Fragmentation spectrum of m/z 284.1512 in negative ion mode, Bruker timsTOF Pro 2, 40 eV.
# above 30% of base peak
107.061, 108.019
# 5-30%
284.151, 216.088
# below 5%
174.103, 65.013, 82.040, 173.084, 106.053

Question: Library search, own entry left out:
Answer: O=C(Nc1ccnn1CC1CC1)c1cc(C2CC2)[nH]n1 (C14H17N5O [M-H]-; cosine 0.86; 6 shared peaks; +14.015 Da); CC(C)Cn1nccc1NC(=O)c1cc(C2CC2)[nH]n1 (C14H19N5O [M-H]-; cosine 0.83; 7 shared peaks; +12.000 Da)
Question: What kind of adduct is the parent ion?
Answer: [M-H]-
Question: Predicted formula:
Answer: C15H19N5O
Question: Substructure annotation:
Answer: amide; pyrazole
Question: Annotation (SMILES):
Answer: O=C(Nc1ccnn1C1CCCC1)c1cc(C2CC2)[nH]n1
